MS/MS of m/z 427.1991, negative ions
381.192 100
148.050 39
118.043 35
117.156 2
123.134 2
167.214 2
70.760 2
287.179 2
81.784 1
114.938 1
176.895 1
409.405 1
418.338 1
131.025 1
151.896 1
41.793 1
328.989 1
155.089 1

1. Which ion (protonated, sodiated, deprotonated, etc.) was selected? [M+HCOO]-
2. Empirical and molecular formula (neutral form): C21H26N4O3
3. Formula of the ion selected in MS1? C22H27N4O5-
4. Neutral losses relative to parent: CH2O2 (formic acid from the adduct) to 381.192
5. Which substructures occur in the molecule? methoxy; urea; benzene ring; pyridine; morpholine
6. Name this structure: 3-[cyclopropyl(4-methoxyphenyl)methyl]-1-[2-(morpholin-4-yl)pyridin-3-yl]urea
7. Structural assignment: COc1ccc(C(NC(=O)Nc2cccnc2N2CCOCC2)C2CC2)cc1
8. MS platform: Bruker timsTOF Pro 2
9. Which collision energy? 20/40/60 eV combined
10. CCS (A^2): 279.9
